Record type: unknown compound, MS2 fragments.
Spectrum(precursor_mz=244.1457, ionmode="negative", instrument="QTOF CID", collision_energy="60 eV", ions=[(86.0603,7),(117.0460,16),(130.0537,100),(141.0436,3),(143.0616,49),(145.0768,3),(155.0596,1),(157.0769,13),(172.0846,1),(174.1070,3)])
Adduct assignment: [M-H]-
What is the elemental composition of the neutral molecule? C14H19N3O
Molecular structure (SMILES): [nH]1c(CCCNC(=O)C(C)C)nc2ccccc12
